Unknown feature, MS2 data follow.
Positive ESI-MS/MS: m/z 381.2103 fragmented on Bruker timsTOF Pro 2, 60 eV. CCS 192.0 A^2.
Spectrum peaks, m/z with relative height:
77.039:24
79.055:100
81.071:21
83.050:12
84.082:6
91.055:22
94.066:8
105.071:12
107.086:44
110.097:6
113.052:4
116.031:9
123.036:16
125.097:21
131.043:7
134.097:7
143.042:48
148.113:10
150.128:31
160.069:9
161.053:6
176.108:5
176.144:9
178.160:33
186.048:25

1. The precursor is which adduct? [M+H]+
2. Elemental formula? C19H26F2N4O2
3. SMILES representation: CC1(C)CN(C(=O)NCc2nccc(C(F)F)n2)CC2(CC3CCC2C3)O1
